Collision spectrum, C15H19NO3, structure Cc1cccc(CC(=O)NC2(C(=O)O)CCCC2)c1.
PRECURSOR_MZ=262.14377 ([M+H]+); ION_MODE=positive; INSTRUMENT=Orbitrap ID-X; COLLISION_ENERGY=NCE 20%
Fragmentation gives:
m/z, Abund, assignment
84.08052, 0.98, C5H10N+
105.06968, 0.36, C8H9+
130.08607, 1.00, C6H12NO2+
216.13860, 0.22, C14H18NO+
262.14426, 0.03, C15H20NO3+
